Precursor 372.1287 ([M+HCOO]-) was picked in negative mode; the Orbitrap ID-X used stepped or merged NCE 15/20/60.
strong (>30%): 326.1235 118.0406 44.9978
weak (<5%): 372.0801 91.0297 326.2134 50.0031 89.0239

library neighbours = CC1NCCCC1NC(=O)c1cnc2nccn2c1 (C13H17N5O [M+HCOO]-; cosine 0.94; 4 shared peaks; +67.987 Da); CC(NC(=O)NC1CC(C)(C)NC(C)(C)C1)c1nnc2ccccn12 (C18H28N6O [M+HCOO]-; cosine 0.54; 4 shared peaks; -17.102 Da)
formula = C14H16F3N5O
precursor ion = C15H17F3N5O3-
fragments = 326.1235 C14H15F3N5O-, 118.0406 C6H4N3-
groups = amide, tertiary amine, piperidine, pyrazole, trifluoromethyl
smiles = O=C(NC1CCN(CC(F)(F)F)CC1)c1cnn2ccncc12
